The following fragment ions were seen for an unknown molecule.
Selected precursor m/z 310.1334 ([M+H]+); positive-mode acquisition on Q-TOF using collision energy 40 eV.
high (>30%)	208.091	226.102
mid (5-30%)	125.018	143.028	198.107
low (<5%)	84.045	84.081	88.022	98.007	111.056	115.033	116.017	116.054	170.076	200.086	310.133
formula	C13H19N5O2S
smiles	Cc1nnc(C2CC(O)CN2c2nc(C(C)(C)C)ns2)o1
